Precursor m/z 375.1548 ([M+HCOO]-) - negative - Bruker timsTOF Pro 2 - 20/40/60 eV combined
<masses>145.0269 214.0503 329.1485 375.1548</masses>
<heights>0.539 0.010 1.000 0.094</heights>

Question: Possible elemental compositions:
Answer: C16H21F3N2O2 (+3.3 ppm), C21H24ClF (+4.7 ppm), C13H25F3N2O2S (-6.9 ppm), C15H23FN2O5 (-7.6 ppm); 44 CHNOPSFCl formulas within 10 ppm
Question: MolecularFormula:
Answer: C16H21F3N2O2
Question: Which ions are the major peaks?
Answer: 329.1485 C16H20F3N2O2-; 145.0269 C7H4F3-
Question: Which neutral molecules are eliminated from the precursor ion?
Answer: CH2O2 (formic acid from the adduct) to 329.1485
Question: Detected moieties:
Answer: urea, benzene ring, trifluoromethyl
Question: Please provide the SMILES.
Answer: CC(NC(=O)NCC1CCOCC1)c1ccc(C(F)(F)F)cc1
